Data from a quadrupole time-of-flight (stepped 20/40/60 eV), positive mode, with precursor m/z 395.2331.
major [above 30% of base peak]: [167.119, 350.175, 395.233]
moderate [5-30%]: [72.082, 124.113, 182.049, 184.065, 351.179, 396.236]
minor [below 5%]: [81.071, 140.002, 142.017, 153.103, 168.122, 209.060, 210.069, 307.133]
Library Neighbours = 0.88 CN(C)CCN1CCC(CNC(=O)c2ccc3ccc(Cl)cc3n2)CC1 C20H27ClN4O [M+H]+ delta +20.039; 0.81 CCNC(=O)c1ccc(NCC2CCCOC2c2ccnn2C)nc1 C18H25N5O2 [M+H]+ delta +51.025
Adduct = [M+H]+
Candidate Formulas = C19H31ClN6O (+2.6 ppm), C19H30F4N2O2 (+3.8 ppm), C19H36FO5P (-6.6 ppm), C19H36F2N2S2 (-7.5 ppm), C13H30N8O6 (-7.6 ppm); 56 CHNOPSFCl formulas within 10 ppm
Formula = C19H31ClN6O
Precursor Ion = C19H32ClN6O+
Fragments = 350.175 C17H25ClN5O+, 182.049 C8H9ClN3+, 167.119 C9H15N2O+
Smiles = N1(CCN(C)C)CCC(CNC(=O)c2nc(N3CCCC3)ncc2Cl)CC1
